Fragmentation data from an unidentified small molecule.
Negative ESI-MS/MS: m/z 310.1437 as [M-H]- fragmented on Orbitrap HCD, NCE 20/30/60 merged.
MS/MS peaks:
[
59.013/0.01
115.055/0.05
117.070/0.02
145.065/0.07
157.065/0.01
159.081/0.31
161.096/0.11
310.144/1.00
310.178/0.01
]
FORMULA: C19H21NO3
SMILES: COc1cccc(NC(=O)C2(c3ccccc3)CCOCC2)c1
